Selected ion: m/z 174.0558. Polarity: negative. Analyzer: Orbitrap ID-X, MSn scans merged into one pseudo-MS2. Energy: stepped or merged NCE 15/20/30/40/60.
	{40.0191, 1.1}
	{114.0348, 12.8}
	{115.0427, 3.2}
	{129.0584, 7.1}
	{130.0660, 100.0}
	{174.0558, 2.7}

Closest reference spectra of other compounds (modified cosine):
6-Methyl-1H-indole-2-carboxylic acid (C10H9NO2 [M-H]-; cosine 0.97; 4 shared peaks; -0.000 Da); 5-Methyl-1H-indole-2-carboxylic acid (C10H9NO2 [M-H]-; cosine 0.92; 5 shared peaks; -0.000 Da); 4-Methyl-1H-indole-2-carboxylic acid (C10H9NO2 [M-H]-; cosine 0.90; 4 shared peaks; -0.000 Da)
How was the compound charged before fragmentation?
[M-H]-
Exact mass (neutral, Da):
175.0633
What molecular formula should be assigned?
C10H9NO2
Write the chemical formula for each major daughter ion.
130.0660 C9H8N-; 129.0584 C9H7N-; 115.0427 C8H5N-; 114.0348 C8H4N-
Assigned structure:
Cc1cccc2cc(C(=O)O)[nH]c12
